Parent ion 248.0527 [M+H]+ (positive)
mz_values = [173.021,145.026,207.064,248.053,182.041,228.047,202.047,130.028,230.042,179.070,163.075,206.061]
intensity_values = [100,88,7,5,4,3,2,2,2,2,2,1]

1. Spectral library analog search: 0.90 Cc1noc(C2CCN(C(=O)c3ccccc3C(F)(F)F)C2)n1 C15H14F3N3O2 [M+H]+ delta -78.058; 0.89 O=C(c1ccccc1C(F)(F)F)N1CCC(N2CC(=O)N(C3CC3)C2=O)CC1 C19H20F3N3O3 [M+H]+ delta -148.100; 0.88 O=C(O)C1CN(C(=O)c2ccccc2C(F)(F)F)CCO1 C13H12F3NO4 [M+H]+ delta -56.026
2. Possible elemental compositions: C16H9NS (-0.6 ppm), C10H8F3NO3 (-0.8 ppm), C6H14ClNO7 (-1.8 ppm); 13 CHNOPSFCl formulas within 5 ppm
3. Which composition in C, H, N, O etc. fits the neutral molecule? C10H8F3NO3
4. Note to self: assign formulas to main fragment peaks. 228.047 C10H8F2NO3+; 182.041 C9H6F2NO+; 173.021 C8H4F3O+; 145.026 C7H4F3+
5. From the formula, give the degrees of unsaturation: 6
6. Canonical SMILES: O=C(O)CNC(=O)c1ccccc1C(F)(F)F
7. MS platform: Orbitrap ID-X
8. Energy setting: NCE 15/20/60 merged
